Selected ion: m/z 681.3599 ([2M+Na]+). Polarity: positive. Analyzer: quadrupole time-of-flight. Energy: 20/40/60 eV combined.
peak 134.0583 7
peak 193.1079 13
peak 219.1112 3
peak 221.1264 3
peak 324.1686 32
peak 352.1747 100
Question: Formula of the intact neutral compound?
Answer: C17H23N5O2
Question: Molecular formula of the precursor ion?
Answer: C34H46N10NaO4+
Question: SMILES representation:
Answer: CC(C)(O)C1CN(C(=O)CCCn2nnc(-c3ccccc3)n2)C1
